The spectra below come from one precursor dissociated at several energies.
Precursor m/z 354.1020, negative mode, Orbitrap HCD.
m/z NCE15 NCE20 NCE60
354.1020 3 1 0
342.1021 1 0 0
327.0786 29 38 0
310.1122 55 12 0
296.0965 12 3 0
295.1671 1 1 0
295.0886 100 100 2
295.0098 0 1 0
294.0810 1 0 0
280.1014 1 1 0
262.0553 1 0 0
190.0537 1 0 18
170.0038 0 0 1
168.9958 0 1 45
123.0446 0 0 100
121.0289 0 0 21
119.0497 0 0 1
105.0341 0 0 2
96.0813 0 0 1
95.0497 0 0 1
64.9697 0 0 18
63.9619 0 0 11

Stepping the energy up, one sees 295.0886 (C14H17NO4S-) lose its lead to 123.0446 (C7H7O2-).
{"adduct": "[M-H]-", "formula": "C16H21NO6S", "smiles": "COc1ccc(CC(=O)O)cc1S(=O)(=O)N1CCC2(CCO2)CC1", "name": "2-(4-methoxy-3-{1-oxa-7-azaspiro[3.5]nonane-7-sulfonyl}phenyl)acetic acid"}
